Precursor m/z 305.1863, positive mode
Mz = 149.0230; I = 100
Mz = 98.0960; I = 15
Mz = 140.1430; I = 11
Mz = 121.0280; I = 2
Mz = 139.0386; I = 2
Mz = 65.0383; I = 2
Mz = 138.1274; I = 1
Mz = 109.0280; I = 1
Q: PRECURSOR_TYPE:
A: [M+H]+
Q: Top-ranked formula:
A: C17H24N2O3
Q: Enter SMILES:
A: CC(C)N1CCC(CNC(=O)c2ccc3c(c2)OCO3)CC1
Q: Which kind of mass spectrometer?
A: Orbitrap ID-X
Q: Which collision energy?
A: NCE 60
